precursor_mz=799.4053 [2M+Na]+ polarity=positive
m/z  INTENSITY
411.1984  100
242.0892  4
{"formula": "C18H27F3N4O2", "instrument": "Bruker timsTOF Pro 2", "collision_energy": "60 eV", "ccs": "271.2"}
